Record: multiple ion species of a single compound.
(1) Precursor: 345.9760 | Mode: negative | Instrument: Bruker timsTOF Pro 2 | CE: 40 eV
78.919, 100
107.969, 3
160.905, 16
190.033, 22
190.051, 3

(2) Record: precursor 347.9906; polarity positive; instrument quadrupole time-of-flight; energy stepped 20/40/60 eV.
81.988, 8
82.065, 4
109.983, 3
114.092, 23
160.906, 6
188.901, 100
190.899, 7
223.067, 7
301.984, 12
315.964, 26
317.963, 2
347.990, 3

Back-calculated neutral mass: 346.9833 from 345.9760 as [M-H]-; 346.9833 from 347.9906 as [M+H]+.
Which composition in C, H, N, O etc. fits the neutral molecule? C12H14BrNO4S
Determine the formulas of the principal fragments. from the [M-H]- precursor, 190.033 C10H8NOS-, 160.905 C4H2BrS-, 107.969 C5OS-, 78.919 Br-
Which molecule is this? 1-(3-bromothiophene-2-carbonyl)-2-(methoxymethyl)pyrrolidine-2-carboxylic acid
Identify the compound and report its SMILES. COCC1(C(=O)O)CCCN1C(=O)c1sccc1Br
